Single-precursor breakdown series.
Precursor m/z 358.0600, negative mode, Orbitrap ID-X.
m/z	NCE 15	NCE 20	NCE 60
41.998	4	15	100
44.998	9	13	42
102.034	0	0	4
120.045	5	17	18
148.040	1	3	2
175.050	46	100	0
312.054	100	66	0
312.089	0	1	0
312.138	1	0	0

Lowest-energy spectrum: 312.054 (C16H11ClN3O2-) on top. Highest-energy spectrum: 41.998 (CNO-) on top.
Adduct: [M+HCOO]-
Formula: C16H12ClN3O2
Smiles: O=C(NCc1nc(-c2ccc(Cl)cc2)no1)c1ccccc1
Name: N-{[3-(4-chlorophenyl)-1,2,4-oxadiazol-5-yl]methyl}benzamide
